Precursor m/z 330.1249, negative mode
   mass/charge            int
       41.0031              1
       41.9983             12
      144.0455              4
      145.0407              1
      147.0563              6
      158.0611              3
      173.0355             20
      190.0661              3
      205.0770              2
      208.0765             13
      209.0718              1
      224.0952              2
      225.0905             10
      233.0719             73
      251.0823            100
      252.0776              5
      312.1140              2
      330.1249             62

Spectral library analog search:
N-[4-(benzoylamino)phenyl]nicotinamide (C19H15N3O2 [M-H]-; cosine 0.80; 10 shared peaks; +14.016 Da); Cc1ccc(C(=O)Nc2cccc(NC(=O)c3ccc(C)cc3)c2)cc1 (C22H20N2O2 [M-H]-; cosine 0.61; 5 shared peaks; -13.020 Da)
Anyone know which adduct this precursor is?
[M-H]-
Calculate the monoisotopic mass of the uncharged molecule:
331.1321
What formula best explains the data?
C20H17N3O2
Key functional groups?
amide, benzene ring, pyridine
What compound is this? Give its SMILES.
c1ccccc1C(=O)Nc1ccc(NC(=O)c2ccncc2)cc1C
MS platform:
Orbitrap ID-X, MSn scans merged into one pseudo-MS2
Collision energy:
merged NCE 20/40/45/60
